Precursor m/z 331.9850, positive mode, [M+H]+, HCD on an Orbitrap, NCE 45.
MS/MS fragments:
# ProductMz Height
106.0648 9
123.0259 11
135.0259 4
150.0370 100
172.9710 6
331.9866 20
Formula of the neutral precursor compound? C14H10BrN3S
In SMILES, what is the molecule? Brc1ccc(Nc2nc(-c3ccccc3)cs2)nc1
Identify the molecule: 5-BROMO-N-(4-PHENYL-1,3-THIAZOL-2-YL)PYRIDIN-2-AMINE
